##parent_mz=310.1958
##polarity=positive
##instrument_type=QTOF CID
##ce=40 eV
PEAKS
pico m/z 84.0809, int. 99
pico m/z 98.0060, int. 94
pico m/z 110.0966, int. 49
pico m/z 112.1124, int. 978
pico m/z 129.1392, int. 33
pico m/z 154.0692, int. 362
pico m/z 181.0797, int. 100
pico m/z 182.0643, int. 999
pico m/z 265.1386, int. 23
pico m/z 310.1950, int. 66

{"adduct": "[M+H]+", "formula": "C16H27N3OS", "smiles": "CCN1CCC(NC(=O)Cc2csc(C(C)(C)C)n2)CC1", "name": "2-(2-tert-butyl-1,3-thiazol-4-yl)-N-(1-ethylpiperidin-4-yl)acetamide"}
